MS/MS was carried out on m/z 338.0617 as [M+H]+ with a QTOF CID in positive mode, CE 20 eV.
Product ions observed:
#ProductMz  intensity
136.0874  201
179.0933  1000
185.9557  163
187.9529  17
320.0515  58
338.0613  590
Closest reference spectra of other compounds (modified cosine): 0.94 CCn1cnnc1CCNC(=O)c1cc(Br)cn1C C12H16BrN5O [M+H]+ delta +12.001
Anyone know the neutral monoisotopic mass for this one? 337.0538
What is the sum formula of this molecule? C13H16BrN5O
What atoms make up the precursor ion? C13H17BrN5O+
Which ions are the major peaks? 320.0515 C13H15BrN5+; 185.9557 C6H5BrNO+; 179.0933 C8H11N4O+; 136.0874 C7H10N3+
Give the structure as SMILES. Cn1cc(Br)cc1C(=O)NCCc1nncn1C1CC1
